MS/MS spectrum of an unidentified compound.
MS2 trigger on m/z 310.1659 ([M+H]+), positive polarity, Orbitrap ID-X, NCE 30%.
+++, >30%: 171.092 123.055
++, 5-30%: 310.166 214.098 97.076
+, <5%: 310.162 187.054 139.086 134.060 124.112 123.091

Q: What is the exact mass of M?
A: 309.1590
Q: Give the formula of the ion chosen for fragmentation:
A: C17H20N5O+
Q: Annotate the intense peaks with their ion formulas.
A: 214.098 C12H12N3O+, 171.092 C11H11N2+, 123.055 C6H7N2O+, 97.076 C5H9N2+
Q: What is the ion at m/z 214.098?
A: C12H12N3O+
Q: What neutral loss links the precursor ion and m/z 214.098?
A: C5H8N2
Q: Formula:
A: C17H19N5O
Q: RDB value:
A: 11
Q: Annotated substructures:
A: amide; benzene ring; pyrazole
Q: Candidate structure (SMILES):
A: Cc1cc(C(=O)NCCc2ccn(-c3ccccc3)n2)n(C)n1
